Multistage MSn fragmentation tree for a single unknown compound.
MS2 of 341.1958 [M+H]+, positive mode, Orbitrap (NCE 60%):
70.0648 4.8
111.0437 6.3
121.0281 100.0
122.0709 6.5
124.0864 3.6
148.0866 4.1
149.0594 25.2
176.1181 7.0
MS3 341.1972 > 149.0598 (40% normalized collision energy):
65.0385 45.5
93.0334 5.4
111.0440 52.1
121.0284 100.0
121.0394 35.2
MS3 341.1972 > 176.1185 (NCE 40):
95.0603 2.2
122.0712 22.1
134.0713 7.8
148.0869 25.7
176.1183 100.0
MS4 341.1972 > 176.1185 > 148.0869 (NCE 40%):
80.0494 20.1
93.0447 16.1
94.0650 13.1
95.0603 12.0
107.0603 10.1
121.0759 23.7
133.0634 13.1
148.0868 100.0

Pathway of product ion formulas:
C19H25N4O2+ -(C10H16N4)-> C9H9O2+
C19H25N4O2+ -(C9H11NO2)-> C10H14N3+ -(C2H4)-> C8H10N3+
Q: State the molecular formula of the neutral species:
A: C19H24N4O2
Q: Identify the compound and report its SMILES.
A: c1cc(C(=O)NC2CCCN(c3ccc(C)nn3)C2)ccc1OCC
